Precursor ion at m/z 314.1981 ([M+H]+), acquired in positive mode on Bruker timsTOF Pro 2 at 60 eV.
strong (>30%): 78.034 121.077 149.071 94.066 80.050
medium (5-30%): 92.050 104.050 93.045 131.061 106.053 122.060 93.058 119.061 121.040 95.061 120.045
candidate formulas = C17H23N5O (+1.8 ppm), C15H28N3O2P (-3.5 ppm), C11H28ClN5O3 (+8.8 ppm); 17 CHNOPSFCl formulas within 10 ppm
formula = C17H23N5O
fragments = 149.071 C8H9N2O+, 131.061 C8H7N2+, 121.077 C7H9N2+, 104.050 C7H6N+, 93.045 C5H5N2+, 92.050 C6H6N+, 80.050 C5H6N+, 78.034 C5H4N+
smiles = Cc1c(NC(=O)c2cccnc2N(C)C)cnn1C1CCCC1
